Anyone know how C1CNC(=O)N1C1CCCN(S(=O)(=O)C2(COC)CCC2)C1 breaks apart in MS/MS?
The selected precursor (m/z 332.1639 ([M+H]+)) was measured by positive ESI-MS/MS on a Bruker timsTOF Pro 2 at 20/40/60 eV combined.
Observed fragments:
84.0813;26 C5H10N+
99.0808;9 C6H11O+
122.0969;9 C8H12N+
150.1281;6
170.1294;100 C8H16N3O+
198.0705;25 C8H12N3OS+
208.1452;11
216.0809;7 C8H14N3O2S+
236.1763;45
268.2026;21
